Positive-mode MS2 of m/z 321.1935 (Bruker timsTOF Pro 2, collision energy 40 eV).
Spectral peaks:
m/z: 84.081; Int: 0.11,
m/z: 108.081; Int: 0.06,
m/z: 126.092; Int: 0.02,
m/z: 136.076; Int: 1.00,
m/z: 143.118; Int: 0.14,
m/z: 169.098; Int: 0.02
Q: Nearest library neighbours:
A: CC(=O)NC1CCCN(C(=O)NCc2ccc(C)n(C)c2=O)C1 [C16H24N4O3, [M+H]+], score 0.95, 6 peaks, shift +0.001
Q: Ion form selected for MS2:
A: [M+H]+
Q: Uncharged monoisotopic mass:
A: 320.1848
Q: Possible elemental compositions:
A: C16H24N4O3 (+4.3 ppm), C10H25N8O2P (+7.5 ppm), C15H28O7 (+8.5 ppm), C9H21FN10O2 (+9.1 ppm); 20 CHNOPSFCl formulas within 10 ppm
Q: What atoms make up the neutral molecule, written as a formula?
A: C16H24N4O3
Q: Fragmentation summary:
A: 143.118 C7H15N2O+; 136.076 C8H10NO+; 108.081 C7H10N+; 84.081 C5H10N+
Q: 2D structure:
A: C(NC(=O)N1CCCC(NC(C)=O)C1)c1c(C)cc(C)[nH]c1=O
